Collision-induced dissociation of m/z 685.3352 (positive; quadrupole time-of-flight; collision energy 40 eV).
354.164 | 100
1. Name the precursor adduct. [2M+Na]+
2. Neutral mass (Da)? 331.1718
3. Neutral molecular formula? C18H25N3OS
